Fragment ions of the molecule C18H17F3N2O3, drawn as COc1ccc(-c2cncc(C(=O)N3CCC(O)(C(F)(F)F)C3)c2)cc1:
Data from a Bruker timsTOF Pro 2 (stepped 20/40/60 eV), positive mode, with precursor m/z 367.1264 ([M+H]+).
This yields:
s (over 30%): 214.0871; 367.1276
m (5 to 30%): 143.0736; 144.0576; 171.0685; 186.0922; 324.1089
w (up to 5%): 115.0544; 116.0626; 142.0659; 155.0731; 159.0812; 170.0603; 184.0763; 185.0830; 352.1041
Collision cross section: 189.1
